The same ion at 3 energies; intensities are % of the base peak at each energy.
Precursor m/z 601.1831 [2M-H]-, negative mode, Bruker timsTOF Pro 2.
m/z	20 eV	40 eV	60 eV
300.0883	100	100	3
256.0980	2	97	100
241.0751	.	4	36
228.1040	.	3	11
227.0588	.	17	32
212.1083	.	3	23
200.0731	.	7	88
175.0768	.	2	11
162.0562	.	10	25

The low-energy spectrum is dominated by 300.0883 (C16H14NO5-), the high-energy spectrum by 256.0980 (C15H14NO3-).
Q: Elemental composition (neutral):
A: C16H15NO5
Q: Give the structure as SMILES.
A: Cc1oc(CNC(=O)c2ccc3c(c2)CCO3)cc1C(=O)O
